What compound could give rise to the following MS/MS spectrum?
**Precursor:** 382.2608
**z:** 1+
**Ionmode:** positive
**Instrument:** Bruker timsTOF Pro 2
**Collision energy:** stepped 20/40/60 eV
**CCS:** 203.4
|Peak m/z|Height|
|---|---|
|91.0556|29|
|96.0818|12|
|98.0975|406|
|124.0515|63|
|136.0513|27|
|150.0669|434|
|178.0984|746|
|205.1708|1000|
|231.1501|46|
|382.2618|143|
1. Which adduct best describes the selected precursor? [M+H]+
2. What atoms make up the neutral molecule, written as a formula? C22H31N5O
3. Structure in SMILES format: O=C(Nc1cc(C2CCC2)nn1C)N(Cc1ccccc1)C1CCN(C)CC1
